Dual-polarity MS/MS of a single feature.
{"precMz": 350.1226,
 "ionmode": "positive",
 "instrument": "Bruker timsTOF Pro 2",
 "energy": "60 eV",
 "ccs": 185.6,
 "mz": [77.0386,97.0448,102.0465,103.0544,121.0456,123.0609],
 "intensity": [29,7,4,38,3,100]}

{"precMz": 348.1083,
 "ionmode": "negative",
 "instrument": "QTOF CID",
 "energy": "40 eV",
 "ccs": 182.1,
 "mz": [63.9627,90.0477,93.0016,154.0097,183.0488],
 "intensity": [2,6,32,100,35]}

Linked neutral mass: 349.1153 from 350.1226 as [M+H]+; 349.1156 from 348.1083 as [M-H]-
Formula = C18H20FNO3S
Fragments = from the [M+H]+ precursor, 123.0609 C8H8F+; 103.0544 C8H7+; 102.0465 C8H6+; 97.0448 C6H6F+; 77.0386 C6H5+
Smiles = c1cc(CC(=O)NCc2ccc(C)c(F)c2)cc(S(=O)(=O)CC)c1
Name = 2-[3-(ethanesulfonyl)phenyl]-N-[(3-fluoro-4-methylphenyl)methyl]acetamide
